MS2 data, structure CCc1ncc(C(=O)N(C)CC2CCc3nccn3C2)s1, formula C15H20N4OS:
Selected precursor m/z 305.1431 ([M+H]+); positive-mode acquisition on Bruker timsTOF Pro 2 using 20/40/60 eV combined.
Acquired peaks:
81.0448 (45) C4H5N2+, 112.0219 (525) C5H6NS+, 119.0608 (64) C7H7N2+, 120.0680 (53) C7H8N2+, 121.0762 (62) C7H9N2+, 135.0922 (244) C8H11N2+, 140.0170 (346) C6H6NOS+, 305.1436 (1000) C15H21N4OS+
CCS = 174.0
